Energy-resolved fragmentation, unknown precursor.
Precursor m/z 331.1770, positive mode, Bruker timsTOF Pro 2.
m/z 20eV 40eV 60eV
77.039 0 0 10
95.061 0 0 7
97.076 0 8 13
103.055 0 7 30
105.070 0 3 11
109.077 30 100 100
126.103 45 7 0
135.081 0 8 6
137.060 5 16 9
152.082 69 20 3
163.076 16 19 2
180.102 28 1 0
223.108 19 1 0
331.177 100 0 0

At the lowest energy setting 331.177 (C17H23N4O3+) is the base peak; at the highest, 109.077 (C6H9N2+) is.
{"adduct": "[M+H]+", "formula": "C17H22N4O3", "smiles": "COc1cccc2c1OCC(NC(=O)NCCc1ccnn1C)C2"}
